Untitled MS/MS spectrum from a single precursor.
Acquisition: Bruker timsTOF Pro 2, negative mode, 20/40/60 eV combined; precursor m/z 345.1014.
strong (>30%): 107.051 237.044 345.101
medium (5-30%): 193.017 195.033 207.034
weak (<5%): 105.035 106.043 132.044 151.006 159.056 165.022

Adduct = [M-H]-
Formula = C18H19ClN2O3
Smiles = CC(=O)Nc1ccc(Cl)c(C(=O)NCCOc2ccc(C)cc2)c1
